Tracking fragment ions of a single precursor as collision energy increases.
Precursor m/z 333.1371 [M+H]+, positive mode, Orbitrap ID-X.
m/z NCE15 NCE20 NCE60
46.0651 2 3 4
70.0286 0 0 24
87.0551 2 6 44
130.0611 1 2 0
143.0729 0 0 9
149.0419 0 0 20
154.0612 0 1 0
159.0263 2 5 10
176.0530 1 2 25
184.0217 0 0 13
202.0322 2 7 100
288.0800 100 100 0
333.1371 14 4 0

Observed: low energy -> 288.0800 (C14H14N3O2S+) base peak; high energy -> 202.0322 (C11H8NOS+) base peak.
FORMULA: C16H20N4O2S
SMILES: CN(C)C(CNC(=O)N1CCNC1=O)c1csc2ccccc12
